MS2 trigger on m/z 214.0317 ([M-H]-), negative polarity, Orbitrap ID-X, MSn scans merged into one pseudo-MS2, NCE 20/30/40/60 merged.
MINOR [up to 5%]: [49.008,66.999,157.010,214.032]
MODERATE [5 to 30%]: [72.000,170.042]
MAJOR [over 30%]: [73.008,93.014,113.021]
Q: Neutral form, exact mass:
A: 215.0394
Q: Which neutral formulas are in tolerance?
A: C7H9F4NS (-1.0 ppm), C9H7F2NO3 (-2.0 ppm), C12H6FNO2 (+3.3 ppm); 8 CHNOPSFCl formulas within 5 ppm
Q: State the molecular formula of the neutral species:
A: C9H7F2NO3
Q: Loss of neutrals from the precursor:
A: CO2 (carbon dioxide) to 170.042
Q: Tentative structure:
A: O=C(O)CNC(=O)c1ccc(F)c(F)c1
Q: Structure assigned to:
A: 2-[(3,4-difluorophenyl)formamido]acetic acid
